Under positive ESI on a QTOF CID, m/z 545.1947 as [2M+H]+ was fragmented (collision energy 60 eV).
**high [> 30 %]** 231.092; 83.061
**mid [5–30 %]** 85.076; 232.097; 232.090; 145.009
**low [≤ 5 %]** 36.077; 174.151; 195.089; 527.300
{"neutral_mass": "272.0943", "formula": "C10H16N4O3S", "precursor_ion": "C20H33N8O6S2+", "smiles": "O=S(=O)(c1cn[nH]c1C)N1CCN(C(C)=O)CC1"}
